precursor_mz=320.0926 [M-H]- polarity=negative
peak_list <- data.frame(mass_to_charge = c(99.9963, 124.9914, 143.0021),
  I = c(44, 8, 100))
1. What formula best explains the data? C14H16ClN5O2
2. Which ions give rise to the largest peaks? 143.0021 C5H4ClN2O-; 124.9914 C5H2ClN2-; 99.9963 C4H3ClN-
3. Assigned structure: c1(C2C(NC(=O)c3cc(Cl)c[nH]3)CC(=O)N2C)ccnn1C
4. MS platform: Bruker timsTOF Pro 2
5. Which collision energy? 40 eV
6. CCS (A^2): 176.4
